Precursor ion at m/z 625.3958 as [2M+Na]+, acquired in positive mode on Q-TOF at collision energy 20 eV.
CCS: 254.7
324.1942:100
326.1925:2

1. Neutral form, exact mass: 301.2042
2. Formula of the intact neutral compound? C19H27NO2
3. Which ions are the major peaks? 324.1942 C19H27NNaO2+
